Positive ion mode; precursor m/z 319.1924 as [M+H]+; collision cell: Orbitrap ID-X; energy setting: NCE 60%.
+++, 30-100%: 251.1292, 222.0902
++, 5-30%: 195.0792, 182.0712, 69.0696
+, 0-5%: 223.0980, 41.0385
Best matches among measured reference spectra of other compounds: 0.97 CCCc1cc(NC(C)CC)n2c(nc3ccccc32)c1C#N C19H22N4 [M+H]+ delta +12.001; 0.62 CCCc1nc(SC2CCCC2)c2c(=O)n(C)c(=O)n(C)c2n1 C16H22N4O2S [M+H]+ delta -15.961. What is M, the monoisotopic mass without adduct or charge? 318.1844. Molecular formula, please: C20H22N4. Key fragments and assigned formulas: 251.1292 C15H15N4+, 223.0980 C13H11N4+, 222.0902 C13H10N4+, 69.0696 C5H9+. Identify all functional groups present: nitrile, benzene ring, pyridine, imidazole. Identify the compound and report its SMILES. CCCc1cc(NC2CCCC2)n2c(nc3ccccc32)c1C#N.
